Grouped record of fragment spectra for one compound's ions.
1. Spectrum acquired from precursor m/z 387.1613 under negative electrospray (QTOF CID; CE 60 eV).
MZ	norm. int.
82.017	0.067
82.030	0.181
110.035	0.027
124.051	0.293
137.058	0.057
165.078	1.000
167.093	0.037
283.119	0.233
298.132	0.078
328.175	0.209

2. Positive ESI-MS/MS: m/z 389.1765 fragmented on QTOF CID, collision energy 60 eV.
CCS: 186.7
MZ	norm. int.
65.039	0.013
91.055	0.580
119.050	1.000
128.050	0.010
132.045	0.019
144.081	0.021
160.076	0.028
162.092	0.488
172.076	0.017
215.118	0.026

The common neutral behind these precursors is 388.1686 from 387.1613 as [M-H]-; 388.1692 from 389.1765 as [M+H]+.
Elemental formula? C18H24N6O2S
Fragment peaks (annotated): from the [M+H]+ precursor, 162.092 C10H12NO+; 119.050 C8H7O+; 91.055 C7H7+
Molecule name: 2-(4-{2-[(dimethylamino)methyl]benzoyl}piperazin-1-yl)-N-(1,3,4-thiadiazol-2-yl)acetamide
Annotated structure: c1(C(=O)N2CCN(CC(=O)Nc3nncs3)CC2)ccccc1CN(C)C
